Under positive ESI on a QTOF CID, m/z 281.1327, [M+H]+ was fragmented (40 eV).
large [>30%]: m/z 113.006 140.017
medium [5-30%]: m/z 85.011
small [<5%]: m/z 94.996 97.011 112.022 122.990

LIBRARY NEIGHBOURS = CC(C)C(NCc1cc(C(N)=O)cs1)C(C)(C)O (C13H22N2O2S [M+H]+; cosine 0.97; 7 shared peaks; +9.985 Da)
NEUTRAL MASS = 280.1245
CANDIDATE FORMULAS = C14H20N2O2S (+3.1 ppm), C12H22FO4P (+5.2 ppm), C7H17FN8OS (+8.6 ppm), C9H18F2N6S (-9.8 ppm); 24 CHNOPSFCl formulas within 10 ppm
FORMULA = C14H20N2O2S
FRAGMENTS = 140.017 C6H6NOS+; 113.006 C5H5OS+; 112.022 C5H6NS+; 97.011 C5H5S+; 85.011 C4H5S+
SMILES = NC(=O)c1csc(CN2CCOCC23CCCC3)c1
